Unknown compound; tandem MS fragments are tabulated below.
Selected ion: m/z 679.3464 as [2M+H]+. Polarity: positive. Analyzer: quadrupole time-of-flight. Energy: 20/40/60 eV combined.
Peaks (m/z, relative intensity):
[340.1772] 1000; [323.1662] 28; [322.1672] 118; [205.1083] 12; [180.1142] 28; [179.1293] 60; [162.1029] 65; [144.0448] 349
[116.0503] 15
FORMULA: C18H21N5O2
SMILES: Cn1cnnc1C1CC(O)C(CNC(=O)c2cc3ccccn3c2)C1
